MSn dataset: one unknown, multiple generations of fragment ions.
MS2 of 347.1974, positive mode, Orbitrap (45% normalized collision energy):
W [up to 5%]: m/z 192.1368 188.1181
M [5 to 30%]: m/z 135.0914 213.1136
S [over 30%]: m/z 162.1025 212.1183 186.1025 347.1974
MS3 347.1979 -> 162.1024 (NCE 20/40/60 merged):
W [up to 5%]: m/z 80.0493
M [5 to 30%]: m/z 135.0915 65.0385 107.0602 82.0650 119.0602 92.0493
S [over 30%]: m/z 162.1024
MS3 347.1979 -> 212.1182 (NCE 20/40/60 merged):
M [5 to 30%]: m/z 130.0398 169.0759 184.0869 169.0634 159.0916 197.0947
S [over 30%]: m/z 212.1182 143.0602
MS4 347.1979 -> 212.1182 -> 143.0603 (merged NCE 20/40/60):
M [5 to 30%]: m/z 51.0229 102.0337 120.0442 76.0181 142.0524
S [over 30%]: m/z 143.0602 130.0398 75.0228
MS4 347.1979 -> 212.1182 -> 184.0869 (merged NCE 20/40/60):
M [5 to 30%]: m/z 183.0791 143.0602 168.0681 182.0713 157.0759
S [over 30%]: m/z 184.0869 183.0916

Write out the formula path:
C20H23N6+ -(C11H11N3)-> C9H12N3+
C20H23N6+ -(C7H9N3)-> C13H14N3+ -(C4H7N)-> C9H7N2+
C20H23N6+ -(C7H9N3)-> C13H14N3+ -(C2H4)-> C11H10N3+
Adduct: [M+H]+
Formula: C20H22N6
Smiles: Cc1nc2ccccc2nc1N1CCN(c2ncnc3c2CCC3)CC1
